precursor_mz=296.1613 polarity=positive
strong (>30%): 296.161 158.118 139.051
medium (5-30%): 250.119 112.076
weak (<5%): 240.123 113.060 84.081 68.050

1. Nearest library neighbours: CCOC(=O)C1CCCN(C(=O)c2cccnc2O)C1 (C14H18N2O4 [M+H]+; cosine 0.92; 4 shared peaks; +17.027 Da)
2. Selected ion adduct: [M+H]+
3. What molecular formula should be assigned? C14H21N3O4
4. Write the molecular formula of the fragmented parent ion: C14H22N3O4+
5. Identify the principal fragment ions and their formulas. 250.119 C12H16N3O3+, 158.118 C8H16NO2+, 139.051 C6H7N2O2+, 112.076 C6H10NO+
6. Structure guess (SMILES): CCOC(=O)C1CCCN(C(=O)CCc2nc(C)no2)C1
7. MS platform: Bruker timsTOF Pro 2
8. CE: 20 eV
9. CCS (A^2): 168.0
